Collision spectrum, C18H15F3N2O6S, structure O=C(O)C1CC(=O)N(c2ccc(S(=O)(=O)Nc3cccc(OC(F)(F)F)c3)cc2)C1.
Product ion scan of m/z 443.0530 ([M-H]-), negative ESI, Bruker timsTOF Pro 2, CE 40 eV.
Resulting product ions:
118.0295|8 / 134.0234|5 / 159.0683|42 / 175.0243|9 / 175.0642|9 / 181.9907|26 / 223.0320|4 / 238.9859|6 / 343.0367|100 / 357.0128|10 / 399.0636|47 / 400.0614|8
CCS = 201.8
